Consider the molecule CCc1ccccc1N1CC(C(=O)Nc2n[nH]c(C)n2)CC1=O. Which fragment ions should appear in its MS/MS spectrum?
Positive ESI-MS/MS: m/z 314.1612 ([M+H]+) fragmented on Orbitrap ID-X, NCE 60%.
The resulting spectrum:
[(55.0178 3%) C3H3O+, (99.0665 41%) C3H7N4+, (111.0665 7%) C4H7N4+, (118.0651 8%) C8H8N+, (119.0729 100%) C8H9N+, (125.0458 5%) C4H5N4O+, (134.0965 54%) C9H12N+, (135.0665 22%) C6H7N4+, (153.0771 24%) C6H9N4O+]
